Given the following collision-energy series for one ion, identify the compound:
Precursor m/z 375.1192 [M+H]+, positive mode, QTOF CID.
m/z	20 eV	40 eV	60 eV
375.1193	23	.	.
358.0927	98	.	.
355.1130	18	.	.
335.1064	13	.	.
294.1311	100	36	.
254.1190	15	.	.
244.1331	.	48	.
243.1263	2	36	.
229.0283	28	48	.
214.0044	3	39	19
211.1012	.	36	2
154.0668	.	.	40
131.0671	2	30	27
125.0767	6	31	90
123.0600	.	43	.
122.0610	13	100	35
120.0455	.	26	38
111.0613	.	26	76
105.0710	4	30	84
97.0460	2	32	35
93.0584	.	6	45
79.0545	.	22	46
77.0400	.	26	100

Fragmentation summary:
358.0927 C16H18F2NO4S+, 355.1130 C16H20FN2O4S+, 335.1064 C16H19N2O4S+, 294.1311 C16H18F2NO2+, 244.1331 C15H18NO2+, 214.0044 C7H6N2O4S+, 154.0668 C8H9FNO+, 131.0671 C7H9F2+
Which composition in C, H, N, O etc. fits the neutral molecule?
C16H20F2N2O4S
Structure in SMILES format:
COc1ccc(S(N)(=O)=O)cc1NC(=O)CC12CCCCC1C2(F)F
